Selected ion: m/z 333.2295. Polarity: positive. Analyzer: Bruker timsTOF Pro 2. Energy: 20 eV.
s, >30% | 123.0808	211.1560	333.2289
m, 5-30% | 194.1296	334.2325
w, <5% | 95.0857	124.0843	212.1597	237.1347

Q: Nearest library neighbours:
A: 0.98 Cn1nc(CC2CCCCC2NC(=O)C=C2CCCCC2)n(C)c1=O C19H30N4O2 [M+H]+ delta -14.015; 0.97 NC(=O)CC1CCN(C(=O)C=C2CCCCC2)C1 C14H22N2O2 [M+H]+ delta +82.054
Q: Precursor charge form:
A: [M+H]+
Q: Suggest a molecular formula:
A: C18H28N4O2
Q: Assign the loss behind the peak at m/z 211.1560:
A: C8H10O
Q: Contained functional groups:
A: amide
Q: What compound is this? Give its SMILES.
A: Cn1c(CC2CCCCC2NC(=O)C=C2CCCCC2)n[nH]c1=O
